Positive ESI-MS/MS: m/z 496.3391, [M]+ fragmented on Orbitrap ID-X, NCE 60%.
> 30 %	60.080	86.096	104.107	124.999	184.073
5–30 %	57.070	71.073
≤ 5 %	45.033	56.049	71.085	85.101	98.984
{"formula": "C24H51NO7P+", "fragments": "184.073 C5H15NO4P+, 124.999 C2H6O4P+, 104.107 C5H14NO+, 86.096 C5H12N+, 60.080 C3H10N+", "diagnostic_ions": "184.073 = phosphocholine head group; 104.107 = choline; 60.080 = protonated trimethylamine; 57.070 = butyl cation", "groups": "ester; alcohol; quaternary ammonium; phosphate; long alkyl chain", "smiles": "CCCCCCCCCCCCCCCC(=O)OCC(O)COP(=O)(O)OCC[N+](C)(C)C"}
